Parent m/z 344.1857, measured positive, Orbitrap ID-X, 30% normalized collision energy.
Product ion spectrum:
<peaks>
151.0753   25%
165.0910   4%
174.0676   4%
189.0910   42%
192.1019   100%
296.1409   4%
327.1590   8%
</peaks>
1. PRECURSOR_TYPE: [M+H]+
2. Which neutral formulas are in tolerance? C20H25NO4 (+0.2 ppm), C10H23F2N7O4 (+1.4 ppm), C13H25N7O2S (-1.8 ppm), C17H26FNO5 (-3.1 ppm), C15H25F4NO3 (+4.0 ppm); 18 CHNOPSFCl formulas within 5 ppm
3. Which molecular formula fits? C20H25NO4
4. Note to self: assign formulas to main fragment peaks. 192.1019 C11H14NO2+; 189.0910 C12H13O2+; 151.0753 C9H11O2+
5. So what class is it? Benzylisoquinolines
6. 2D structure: COc1ccc(CC2NCCc3cc(OC)c(OC)cc32)cc1OC
7. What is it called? Tetrahydropapaverine
